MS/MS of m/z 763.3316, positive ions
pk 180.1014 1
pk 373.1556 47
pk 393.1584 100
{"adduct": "[2M+Na]+", "formula": "C18H24F2N2O4", "smiles": "CC(NC(=O)N1CCOC2(CCOCC2)C1)c1ccc(OC(F)F)cc1", "instrument": "Bruker timsTOF Pro 2", "collision_energy": "60 eV", "ccs": "260.6"}
